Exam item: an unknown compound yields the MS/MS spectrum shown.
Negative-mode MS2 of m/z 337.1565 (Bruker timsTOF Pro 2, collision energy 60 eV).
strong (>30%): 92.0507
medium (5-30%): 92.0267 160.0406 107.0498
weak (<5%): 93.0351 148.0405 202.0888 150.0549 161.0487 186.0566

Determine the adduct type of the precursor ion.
[M-H]-
Neutral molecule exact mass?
338.1630
Precursor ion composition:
C20H21N2O3-
Interpreted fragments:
160.0406 C9H6NO2-; 107.0498 C7H7O-; 92.0507 C6H6N-; 92.0267 C6H4O-
What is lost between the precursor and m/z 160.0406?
C11H15NO
Deduce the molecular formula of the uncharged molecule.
C20H22N2O3
Which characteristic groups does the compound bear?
amide, methoxy, benzene ring, piperidine
Connectivity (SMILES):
COc1cccc(C(=O)N2CCC(C(=O)Nc3ccccc3)CC2)c1
